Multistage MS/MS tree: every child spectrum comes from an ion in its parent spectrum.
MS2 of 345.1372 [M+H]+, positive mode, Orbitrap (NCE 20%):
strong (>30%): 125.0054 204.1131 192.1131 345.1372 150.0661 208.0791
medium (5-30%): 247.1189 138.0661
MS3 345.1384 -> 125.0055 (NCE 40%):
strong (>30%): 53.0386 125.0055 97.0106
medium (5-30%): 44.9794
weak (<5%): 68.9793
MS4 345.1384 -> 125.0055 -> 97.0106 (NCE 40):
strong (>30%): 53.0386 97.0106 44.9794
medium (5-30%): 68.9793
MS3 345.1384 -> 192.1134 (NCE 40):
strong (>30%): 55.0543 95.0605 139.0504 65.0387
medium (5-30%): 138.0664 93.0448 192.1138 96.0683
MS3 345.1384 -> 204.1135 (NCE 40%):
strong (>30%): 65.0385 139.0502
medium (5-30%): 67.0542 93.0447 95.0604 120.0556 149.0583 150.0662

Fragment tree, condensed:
C17H21N4O2S+ -(C11H16N4O)-> C6H5OS+ -(CO)-> C5H5S+
C17H21N4O2S+ -(C7H7NOS)-> C10H14N3O+
C17H21N4O2S+ -(C6H7NOS)-> C11H14N3O+
FORMULA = C17H20N4O2S
SMILES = c1cc(C)sc1C(=O)N1CC(C(C)NC(=O)c2ccc(C)nn2)C1
